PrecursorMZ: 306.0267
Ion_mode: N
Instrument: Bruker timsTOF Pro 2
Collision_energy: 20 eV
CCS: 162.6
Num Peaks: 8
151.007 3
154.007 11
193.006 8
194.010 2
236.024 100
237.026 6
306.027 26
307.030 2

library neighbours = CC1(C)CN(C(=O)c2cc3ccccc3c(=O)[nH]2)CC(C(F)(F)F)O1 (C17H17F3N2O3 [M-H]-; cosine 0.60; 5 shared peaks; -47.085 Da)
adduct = [M-H]-
formula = C11H9ClF3N3O2
smiles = OC(CNc1nnc(-c2cccc(Cl)c2)o1)C(F)(F)F
